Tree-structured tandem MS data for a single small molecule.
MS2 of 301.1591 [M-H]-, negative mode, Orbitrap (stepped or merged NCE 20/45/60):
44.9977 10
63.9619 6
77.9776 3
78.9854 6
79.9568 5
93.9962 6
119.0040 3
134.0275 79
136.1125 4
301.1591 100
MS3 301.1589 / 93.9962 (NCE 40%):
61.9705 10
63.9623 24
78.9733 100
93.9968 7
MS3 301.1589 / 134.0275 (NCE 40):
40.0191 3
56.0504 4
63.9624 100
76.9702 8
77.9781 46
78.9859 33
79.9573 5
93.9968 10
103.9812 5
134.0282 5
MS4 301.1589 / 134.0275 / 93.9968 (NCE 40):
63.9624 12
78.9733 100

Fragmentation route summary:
C14H25N2O3S-, minus C13H21NO gives CH4NO2S-
C14H25N2O3S-, minus C10H17NO gives C4H8NO2S-, minus C3H4 gives CH4NO2S-
- State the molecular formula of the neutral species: C14H26N2O3S
- SMILES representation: CC(C)(NS(C)(=O)=O)C(=O)N1CCC2(CCCC2)CC1
